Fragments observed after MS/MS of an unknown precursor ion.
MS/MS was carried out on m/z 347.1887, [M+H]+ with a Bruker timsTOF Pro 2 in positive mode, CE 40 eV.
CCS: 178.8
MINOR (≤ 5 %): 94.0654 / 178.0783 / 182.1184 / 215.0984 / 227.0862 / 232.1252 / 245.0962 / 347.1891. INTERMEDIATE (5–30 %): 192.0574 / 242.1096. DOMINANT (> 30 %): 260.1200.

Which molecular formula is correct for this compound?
C18H23FN4O2
Q: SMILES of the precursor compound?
CC1CN(c2nc3c(F)cccc3n2C)CC1C(=O)N1CCOCC1
